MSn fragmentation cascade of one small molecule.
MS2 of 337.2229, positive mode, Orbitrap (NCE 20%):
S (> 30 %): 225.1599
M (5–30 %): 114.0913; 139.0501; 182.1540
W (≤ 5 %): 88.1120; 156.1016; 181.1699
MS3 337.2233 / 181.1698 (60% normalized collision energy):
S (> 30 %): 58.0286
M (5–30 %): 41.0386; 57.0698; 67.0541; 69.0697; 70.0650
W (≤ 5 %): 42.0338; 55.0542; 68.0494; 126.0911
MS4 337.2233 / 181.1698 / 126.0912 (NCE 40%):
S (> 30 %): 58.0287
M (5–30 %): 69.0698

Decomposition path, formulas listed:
C17H29N4O3+, minus C6H8N2O3 gives C11H21N2+
Ion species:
[M+H]+
From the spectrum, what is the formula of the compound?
C17H28N4O3
In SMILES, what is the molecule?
CCCCN(C)C(=O)C1CCN(C(=O)c2cn(C)c(=O)n2C)CC1
